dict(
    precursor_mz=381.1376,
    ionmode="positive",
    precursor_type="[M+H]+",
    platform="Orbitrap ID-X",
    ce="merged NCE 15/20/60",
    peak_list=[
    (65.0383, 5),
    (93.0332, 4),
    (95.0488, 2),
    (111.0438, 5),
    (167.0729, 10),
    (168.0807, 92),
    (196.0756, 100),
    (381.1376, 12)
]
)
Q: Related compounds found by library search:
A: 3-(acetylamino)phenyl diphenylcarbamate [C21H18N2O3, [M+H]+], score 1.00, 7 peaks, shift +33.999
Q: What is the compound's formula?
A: C20H20N4O2S
Q: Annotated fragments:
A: 196.0756 C13H10NO+; 168.0807 C12H10N+; 167.0729 C12H9N+
Q: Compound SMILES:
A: O=C(Oc1nsnc1N1CCCCC1)N(c1ccccc1)c1ccccc1
